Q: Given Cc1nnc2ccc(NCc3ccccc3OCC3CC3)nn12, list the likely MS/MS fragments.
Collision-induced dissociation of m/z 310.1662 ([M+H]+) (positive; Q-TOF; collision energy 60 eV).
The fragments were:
Mass	150.077	149.070	145.065	135.067	133.065	131.050	128.062	122.059	121.052	120.045	115.055	107.050	105.070	103.055	95.048	94.040	93.058	91.055	79.055	77.039
Int.	16	14	6	100	4	10	5	12	9	8	5	19	20	7	10	10	14	30	11	22
CCS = 178.6
